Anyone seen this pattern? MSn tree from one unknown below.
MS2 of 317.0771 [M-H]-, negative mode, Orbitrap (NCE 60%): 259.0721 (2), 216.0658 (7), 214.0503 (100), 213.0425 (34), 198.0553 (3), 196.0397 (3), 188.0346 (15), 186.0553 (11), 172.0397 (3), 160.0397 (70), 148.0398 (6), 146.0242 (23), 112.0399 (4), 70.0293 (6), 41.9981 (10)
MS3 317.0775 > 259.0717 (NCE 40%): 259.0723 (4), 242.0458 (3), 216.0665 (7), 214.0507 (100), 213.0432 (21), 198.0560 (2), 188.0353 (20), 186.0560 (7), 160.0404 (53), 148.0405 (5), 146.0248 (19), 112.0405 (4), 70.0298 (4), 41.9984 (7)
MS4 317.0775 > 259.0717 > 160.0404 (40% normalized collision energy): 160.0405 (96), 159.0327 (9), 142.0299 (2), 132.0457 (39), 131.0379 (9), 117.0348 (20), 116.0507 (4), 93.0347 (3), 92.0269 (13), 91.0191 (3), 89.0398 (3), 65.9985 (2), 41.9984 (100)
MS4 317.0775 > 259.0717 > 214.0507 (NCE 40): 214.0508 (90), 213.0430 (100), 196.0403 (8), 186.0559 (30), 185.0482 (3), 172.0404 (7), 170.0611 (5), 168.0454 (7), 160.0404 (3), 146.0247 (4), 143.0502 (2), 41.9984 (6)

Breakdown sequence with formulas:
C15H13N2O6- -(C2H2O2)-> C13H11N2O4- -(C4H5NO2)-> C9H6NO2-
C15H13N2O6- -(C2H2O2)-> C13H11N2O4- -(CH3NO)-> C12H8NO3-
Q: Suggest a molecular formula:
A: C15H14N2O6
Q: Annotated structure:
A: N1(C2CCC(=O)NC2=O)Cc2c(OCC(=O)O)cccc2C1=O
